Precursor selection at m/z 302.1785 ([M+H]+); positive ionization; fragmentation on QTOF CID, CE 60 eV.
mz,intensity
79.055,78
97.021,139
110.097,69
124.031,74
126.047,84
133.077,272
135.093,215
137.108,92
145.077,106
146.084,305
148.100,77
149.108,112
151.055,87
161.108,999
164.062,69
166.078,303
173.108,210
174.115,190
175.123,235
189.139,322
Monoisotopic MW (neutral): 301.1703
Precursor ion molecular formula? C16H21FN5+
Assign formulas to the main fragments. 189.139 C12H17N2+; 175.123 C11H15N2+; 166.078 C8H9FN3+; 161.108 C10H13N2+; 133.077 C8H9N2+
Q: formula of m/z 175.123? C11H15N2+
What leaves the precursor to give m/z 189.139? C4H4FN3
State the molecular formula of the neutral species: C16H20FN5
How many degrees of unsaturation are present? 9
Groups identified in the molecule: pyrrolidine; imidazole; pyrimidine; aryl fluoride
Q: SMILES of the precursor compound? c1(N2CCCC2c2nc3c(n2C)CCCC3)ncc(F)cn1
